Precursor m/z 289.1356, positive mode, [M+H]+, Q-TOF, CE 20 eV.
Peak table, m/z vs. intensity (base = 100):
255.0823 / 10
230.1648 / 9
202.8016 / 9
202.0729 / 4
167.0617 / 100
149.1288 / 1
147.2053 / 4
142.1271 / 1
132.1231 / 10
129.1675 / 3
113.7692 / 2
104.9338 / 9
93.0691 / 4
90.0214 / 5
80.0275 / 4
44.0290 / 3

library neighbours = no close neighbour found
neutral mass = 288.1274
formula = C16H17FN2O2
precursor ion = C16H18FN2O2+
smiles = O(CC(=O)N(C)c1ncccc1F)c1ccc(C)cc1C
